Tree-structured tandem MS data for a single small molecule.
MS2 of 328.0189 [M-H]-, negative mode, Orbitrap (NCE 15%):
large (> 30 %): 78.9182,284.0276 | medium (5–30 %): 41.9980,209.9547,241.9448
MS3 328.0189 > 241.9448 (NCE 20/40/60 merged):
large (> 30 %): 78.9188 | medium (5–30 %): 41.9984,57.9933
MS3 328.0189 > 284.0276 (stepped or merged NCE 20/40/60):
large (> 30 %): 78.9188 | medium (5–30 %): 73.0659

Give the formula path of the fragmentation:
C13H15BrNO4- -(C5H10O)-> C8H5BrNO3-
C13H15BrNO4- -(CO2)-> C12H15BrNO2-
Q: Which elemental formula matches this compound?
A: C13H16BrNO4
Q: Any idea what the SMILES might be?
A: N(C(=O)OC(C)(C)C)C(C(=O)O)c1ccccc1Br
